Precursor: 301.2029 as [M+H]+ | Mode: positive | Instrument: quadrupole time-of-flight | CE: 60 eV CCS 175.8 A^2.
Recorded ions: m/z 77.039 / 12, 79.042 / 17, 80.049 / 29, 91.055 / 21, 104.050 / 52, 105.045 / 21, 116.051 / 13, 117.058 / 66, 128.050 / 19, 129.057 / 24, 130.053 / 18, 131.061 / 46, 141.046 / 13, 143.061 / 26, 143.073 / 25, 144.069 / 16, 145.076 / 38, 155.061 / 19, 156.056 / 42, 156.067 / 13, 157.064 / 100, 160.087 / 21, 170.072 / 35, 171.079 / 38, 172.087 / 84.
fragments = 172.087 C10H10N3+, 170.072 C10H8N3+, 160.087 C9H10N3+, 156.056 C9H6N3+, 143.061 C9H7N2+, 105.045 C6H5N2+, 91.055 C7H7+, 80.049 C5H6N+
formula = C17H24N4O
smiles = Cn1cc(CNCC2(O)CCCCC2)c(-c2ccncc2)n1
